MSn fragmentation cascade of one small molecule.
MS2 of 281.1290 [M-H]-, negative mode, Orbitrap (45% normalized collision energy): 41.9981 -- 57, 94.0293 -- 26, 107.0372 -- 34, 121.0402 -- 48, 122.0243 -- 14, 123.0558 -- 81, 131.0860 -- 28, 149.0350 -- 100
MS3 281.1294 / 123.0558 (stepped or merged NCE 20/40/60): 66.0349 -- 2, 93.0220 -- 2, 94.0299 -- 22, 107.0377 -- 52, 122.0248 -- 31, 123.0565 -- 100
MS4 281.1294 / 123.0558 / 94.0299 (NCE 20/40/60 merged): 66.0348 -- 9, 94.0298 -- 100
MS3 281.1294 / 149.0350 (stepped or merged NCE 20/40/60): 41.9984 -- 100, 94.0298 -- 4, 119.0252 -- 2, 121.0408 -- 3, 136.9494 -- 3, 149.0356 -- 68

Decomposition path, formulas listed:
C17H17N2O2-, minus C11H10O gives C6H7N2O-, minus CH3N gives C5H4NO-
C17H17N2O2-, minus C10H12 gives C7H5N2O2-
FORMULA	C17H18N2O2
SMILES	CC1(c2ccccc2)CC1C(=O)NCc1cncc(O)c1
